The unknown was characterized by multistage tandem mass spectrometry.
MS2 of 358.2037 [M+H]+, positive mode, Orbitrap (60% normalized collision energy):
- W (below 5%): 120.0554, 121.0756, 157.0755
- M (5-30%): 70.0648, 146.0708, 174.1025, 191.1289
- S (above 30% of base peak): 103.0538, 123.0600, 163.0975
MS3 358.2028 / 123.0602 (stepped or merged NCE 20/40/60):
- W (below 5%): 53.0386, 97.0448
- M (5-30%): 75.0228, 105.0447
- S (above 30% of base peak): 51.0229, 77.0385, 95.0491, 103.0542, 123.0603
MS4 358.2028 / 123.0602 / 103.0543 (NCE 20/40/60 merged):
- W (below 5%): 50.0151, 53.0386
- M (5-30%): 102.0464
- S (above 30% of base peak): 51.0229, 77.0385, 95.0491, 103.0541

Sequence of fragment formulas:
C19H25FN5O+, minus C11H17N5O gives C8H8F+, minus FH gives C8H7+
Question: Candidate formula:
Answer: C19H24FN5O
Question: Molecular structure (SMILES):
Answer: Cc1nc(C(N)=O)nc(N2CCC(NC(C)c3ccccc3F)C2)c1C
Question: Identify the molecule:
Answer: 4-[(3R)-3-{[1-(2-fluorophenyl)ethyl]amino}pyrrolidin-1-yl]-5,6-dimethylpyrimidine-2-carboxamide
